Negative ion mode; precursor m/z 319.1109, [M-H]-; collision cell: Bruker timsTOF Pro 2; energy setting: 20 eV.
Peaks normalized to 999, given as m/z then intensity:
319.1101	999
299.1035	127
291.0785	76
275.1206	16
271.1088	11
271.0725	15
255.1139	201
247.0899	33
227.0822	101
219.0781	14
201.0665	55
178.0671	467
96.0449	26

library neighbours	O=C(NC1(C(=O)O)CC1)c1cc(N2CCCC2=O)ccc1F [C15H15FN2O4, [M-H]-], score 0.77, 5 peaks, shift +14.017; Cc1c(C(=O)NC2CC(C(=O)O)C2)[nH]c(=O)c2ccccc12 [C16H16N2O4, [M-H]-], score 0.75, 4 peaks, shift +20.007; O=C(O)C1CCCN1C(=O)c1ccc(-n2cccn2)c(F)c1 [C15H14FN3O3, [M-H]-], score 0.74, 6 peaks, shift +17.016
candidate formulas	C18H21ClO3 (+0.8 ppm), C16H17FN2O4 (+2.9 ppm), C11H15F3N6O2 (-8.4 ppm); 59 CHNOPSFCl formulas within 10 ppm
formula	C16H17FN2O4
fragments	299.1035 C16H15N2O4-; 291.0785 C14H12FN2O4-; 255.1139 C15H15N2O2-; 227.0822 C13H11N2O2-; 178.0671 C10H9FNO-
name	1-[2-fluoro-5-(2-oxopyrrolidin-1-yl)benzamido]cyclobutane-1-carboxylic acid
smiles	O=C(NC1(C(=O)O)CCC1)c1cc(N2CCCC2=O)ccc1F
